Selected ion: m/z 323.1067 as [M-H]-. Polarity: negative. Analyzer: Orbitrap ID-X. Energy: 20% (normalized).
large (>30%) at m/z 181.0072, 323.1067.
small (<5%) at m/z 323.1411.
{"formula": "C15H20N2O4S", "fragments": "181.0072 C7H5N2O2S-", "smiles": "CC(C)(C)CC(CC(=O)O)NS(=O)(=O)c1ccccc1C#N"}
